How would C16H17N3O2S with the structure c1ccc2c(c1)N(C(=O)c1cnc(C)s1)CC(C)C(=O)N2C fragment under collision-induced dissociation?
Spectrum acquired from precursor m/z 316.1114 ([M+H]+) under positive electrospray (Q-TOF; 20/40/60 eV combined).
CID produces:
peaks = [
    (316.112,100,"C16H18N3O2S+"),
    (260.086,6,"C13H14N3OS+"),
    (230.075,25,"C12H12N3S+"),
    (173.108,54,"C11H13N2+"),
    (161.072,22,"C9H9N2O+"),
    (145.076,2,"C9H9N2+"),
    (133.077,29,"C8H9N2+"),
    (126.001,92,"C5H4NOS+"),
    (119.061,4,"C7H7N2+"),
    (98.006,81,"C4H4NS+"),
    (92.050,8,"C6H6N+")
]
